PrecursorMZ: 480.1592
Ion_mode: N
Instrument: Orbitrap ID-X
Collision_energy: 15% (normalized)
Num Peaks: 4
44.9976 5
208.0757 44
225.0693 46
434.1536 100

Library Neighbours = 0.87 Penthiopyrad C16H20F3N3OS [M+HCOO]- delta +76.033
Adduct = [M+HCOO]-
Neutral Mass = 435.1617
Formula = C24H25N3O3S
Rdbe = 14
Smiles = Cc1ccc(N2CCCS2(=O)=O)cc1NC(=O)NC(c1ccccc1)c1ccccc1
